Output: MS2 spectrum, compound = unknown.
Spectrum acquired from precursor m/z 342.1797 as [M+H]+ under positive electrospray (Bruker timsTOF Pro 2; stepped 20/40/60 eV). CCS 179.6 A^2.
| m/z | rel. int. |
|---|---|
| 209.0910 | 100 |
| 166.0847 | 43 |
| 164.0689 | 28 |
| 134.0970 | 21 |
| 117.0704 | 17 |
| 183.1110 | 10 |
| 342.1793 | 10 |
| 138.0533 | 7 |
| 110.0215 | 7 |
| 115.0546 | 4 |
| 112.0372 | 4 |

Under [M+H]+, neutral M equals 342.1797 - 1.0073 = 341.1724 Da.
Taking C17H22F3N3O from the 41 candidates at 10 ppm (+2.7 ppm error, RDBE 7).
Interpreting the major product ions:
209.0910 C8H12F3N2O+, loss of C9H11N
166.0847 C7H11F3N+, loss of C10H12N2O
164.0689 C7H9F3N+, loss of C10H14N2O
134.0970 C9H12N+, loss of C8H11F3N2O
117.0704 C9H9+, loss of C8H14F3N3O
Best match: O=C(NCC1CCN(CC(F)(F)F)C1)NC1Cc2ccccc2C1 [C17H22F3N3O]
